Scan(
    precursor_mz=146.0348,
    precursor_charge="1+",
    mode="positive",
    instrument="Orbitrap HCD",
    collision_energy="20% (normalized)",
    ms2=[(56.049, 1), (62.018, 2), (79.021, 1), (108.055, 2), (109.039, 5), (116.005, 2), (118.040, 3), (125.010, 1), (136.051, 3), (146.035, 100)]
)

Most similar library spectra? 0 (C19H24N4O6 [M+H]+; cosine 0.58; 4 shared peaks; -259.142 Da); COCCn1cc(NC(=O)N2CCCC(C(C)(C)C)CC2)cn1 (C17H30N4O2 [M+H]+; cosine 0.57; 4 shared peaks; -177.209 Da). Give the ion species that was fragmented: [M+H-H2O]+. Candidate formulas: C7H5N3O2 (-0.5 ppm). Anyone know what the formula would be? C7H5N3O2. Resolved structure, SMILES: O=C(O)c1cnn2cccnc12.
